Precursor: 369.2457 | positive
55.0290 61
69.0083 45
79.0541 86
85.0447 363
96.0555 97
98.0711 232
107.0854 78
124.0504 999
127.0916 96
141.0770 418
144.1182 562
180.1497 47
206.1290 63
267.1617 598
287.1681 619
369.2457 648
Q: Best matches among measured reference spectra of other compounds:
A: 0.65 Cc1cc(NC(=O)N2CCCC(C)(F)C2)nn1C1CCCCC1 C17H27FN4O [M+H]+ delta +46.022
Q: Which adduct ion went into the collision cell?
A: [M+H]+
Q: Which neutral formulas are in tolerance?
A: C21H36O3S (-0.3 ppm), C19H30F2N4O (-0.9 ppm), C22H29FN4 (+2.2 ppm), C21H34ClFN2 (-2.8 ppm), C18H37FO4S (-3.4 ppm); 15 CHNOPSFCl formulas within 5 ppm
Q: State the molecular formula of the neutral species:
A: C19H30F2N4O
Q: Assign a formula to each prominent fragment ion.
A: 287.1681 C13H21F2N4O+, 267.1617 C13H20FN4O+, 144.1182 C8H15FN+, 141.0770 C5H9N4O+, 124.0504 C5H6N3O+, 98.0711 C4H8N3+, 96.0555 C4H6N3+, 85.0447 C5H6F+
Q: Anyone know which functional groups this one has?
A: urea; pyrazole
Q: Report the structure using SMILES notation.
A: Cc1cn(C2CCCCC2)nc1NC(=O)NC(C)C1CCC(F)(F)CC1
Q: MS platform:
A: Orbitrap ID-X, MSn scans merged into one pseudo-MS2
Q: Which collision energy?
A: merged NCE 20/30/40/60
